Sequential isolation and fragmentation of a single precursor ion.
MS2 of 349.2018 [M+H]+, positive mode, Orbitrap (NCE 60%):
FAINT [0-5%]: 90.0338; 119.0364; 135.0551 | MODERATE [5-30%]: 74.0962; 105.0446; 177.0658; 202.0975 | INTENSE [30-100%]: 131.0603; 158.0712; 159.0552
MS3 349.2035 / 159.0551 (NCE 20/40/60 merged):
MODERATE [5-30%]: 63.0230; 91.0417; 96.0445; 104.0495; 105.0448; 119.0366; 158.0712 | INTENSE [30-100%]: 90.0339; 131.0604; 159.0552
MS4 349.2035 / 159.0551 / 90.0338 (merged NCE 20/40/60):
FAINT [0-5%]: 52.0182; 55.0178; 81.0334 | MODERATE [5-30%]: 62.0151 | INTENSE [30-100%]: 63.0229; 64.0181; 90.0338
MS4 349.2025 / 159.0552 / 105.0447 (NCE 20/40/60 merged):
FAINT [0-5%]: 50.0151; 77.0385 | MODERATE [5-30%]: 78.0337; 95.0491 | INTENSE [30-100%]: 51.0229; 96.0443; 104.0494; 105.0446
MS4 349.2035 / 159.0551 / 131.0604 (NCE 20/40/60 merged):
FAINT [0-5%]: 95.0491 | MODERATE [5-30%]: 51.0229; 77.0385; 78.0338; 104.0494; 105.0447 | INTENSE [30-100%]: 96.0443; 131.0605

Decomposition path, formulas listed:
C21H25N4O+, minus C12H18N2 gives C9H7N2O+, minus C3H2O gives C6H5N2+
C21H25N4O+, minus C12H18N2 gives C9H7N2O+, minus CO gives C8H7N2+
Q: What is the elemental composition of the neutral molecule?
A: C21H24N4O
Q: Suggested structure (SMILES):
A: CCc1ccc(C2CNCCN2C(=O)c2nc(C)n3ccccc23)cc1
